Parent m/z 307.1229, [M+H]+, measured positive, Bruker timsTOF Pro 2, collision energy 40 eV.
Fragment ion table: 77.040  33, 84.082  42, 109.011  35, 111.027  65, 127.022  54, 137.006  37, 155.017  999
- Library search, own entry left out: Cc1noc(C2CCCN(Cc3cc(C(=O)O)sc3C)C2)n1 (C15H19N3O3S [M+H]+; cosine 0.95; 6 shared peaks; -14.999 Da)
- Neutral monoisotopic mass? 306.1150
- Which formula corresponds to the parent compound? C14H18N4O2S
- Formula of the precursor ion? C14H19N4O2S+
- If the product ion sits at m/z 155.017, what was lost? C7H12N4
- Which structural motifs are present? carboxylic acid; tertiary amine; piperidine; thiophene
- Structure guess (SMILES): C(=O)(O)c1cc(CN2CCCC(n3cncn3)C2)c(C)s1
